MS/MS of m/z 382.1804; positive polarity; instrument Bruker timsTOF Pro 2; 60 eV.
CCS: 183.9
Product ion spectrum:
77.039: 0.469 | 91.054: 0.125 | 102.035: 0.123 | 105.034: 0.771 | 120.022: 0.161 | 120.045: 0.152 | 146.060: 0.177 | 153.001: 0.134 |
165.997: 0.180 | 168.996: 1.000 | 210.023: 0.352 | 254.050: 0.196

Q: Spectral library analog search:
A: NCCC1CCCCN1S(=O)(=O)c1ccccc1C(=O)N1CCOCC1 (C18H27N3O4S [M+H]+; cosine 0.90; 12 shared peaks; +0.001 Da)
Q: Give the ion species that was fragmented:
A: [M+H]+
Q: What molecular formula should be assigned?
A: C18H27N3O4S
Q: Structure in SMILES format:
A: CC1(C)CN(S(=O)(=O)c2ccccc2C(=O)N2CCOCC2)CCC1N
Q: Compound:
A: 3,3-dimethyl-1-[2-(morpholine-4-carbonyl)benzenesulfonyl]piperidin-4-amine
